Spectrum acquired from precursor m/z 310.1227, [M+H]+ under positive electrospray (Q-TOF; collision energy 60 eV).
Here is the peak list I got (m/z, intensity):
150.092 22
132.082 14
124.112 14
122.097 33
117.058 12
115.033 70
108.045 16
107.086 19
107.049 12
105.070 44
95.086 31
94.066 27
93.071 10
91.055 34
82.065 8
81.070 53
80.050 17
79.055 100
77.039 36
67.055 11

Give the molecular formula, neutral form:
C14H19N3O3S
In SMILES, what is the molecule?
CCc1nnsc1C(=O)N1C(C(=O)O)CC2CCCCC21
Identify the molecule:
1-(4-ethyl-1,2,3-thiadiazole-5-carbonyl)-octahydro-1H-indole-2-carboxylic acid
